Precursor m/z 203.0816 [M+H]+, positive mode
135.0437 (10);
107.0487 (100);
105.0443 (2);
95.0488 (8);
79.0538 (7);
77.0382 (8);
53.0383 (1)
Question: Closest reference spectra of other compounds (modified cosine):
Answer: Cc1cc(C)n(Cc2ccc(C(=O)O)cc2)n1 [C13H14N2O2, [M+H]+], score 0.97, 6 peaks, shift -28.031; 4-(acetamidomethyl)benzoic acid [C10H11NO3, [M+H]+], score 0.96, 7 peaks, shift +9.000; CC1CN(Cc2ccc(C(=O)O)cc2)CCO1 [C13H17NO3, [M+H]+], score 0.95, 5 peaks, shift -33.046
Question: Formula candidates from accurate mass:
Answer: C11H10N2O2 (+0.5 ppm), C8H14ClF3 (+3.5 ppm), C6H13F3N2S (-4.1 ppm), C6H11ClN6 (+4.7 ppm)
Question: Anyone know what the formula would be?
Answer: C11H10N2O2
Question: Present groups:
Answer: carboxylic acid; benzene ring; imidazole
Question: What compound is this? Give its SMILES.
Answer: O=C(O)c1ccc(Cn2ccnc2)cc1
Question: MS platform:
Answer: Orbitrap ID-X
Question: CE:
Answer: NCE 60
